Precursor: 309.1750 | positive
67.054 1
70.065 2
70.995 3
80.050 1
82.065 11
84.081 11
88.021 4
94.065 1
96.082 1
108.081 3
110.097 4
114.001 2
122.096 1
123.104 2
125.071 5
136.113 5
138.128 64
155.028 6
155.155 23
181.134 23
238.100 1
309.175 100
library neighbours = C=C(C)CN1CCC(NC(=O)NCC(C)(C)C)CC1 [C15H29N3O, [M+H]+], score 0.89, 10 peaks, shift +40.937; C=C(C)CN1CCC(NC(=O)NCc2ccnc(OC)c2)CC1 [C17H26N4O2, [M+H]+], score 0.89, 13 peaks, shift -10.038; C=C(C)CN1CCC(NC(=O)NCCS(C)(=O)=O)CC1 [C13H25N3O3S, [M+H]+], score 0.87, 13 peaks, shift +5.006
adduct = [M+H]+
candidate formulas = C15H24N4OS (+2.1 ppm), C10H19F3N8 (-2.4 ppm), C14H26ClFN2O2 (+3.4 ppm), C17H25ClN2O (+7.1 ppm); 22 CHNOPSFCl formulas within 10 ppm
formula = C15H24N4OS
fragments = 181.134 C10H17N2O+; 155.155 C9H19N2+; 155.028 C6H7N2OS+; 138.128 C9H16N+; 136.113 C9H14N+; 125.071 C6H9N2O+; 84.081 C5H10N+; 82.065 C5H8N+
diagnostic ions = 84.081 = tetrahydropyridinium (piperidine type)
smiles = C=C(C)CN1CCC(NC(=O)Nc2sc(C)nc2C)CC1
name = 3-(2,4-dimethyl-1,3-thiazol-5-yl)-1-[1-(2-methylprop-2-en-1-yl)piperidin-4-yl]urea
instrument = Bruker timsTOF Pro 2
collision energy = stepped 20/40/60 eV
ccs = 176.7
